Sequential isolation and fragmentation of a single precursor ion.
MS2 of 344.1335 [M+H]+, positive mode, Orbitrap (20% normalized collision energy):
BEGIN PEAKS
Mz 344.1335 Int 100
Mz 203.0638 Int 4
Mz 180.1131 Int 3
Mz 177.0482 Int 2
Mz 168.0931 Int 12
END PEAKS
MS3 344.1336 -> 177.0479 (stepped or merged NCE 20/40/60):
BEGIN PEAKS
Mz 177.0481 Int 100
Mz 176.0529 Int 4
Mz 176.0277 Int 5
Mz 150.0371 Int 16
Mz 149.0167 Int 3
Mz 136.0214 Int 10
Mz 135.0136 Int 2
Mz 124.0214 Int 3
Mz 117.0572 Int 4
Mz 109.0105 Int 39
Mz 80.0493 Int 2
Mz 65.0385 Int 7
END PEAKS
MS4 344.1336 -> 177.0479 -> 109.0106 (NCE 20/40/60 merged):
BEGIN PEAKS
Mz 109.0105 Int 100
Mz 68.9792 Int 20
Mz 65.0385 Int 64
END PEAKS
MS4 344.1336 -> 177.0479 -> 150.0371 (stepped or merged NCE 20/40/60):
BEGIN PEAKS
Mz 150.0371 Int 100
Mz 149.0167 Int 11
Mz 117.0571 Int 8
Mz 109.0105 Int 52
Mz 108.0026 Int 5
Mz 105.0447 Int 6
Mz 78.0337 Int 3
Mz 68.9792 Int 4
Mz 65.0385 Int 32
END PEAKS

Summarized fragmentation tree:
C17H19FN5S+ -(C8H10FN3)-> C9H9N2S+ -(CHN)-> C8H8NS+
What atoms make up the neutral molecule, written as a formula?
C17H18FN5S
SMILES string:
Cc1nc(C)c(F)c(N2CCN(c3nc4ccccc4s3)CC2)n1
Best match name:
2-[4-(5-fluoro-2,6-dimethylpyrimidin-4-yl)piperazin-1-yl]-1,3-benzothiazole
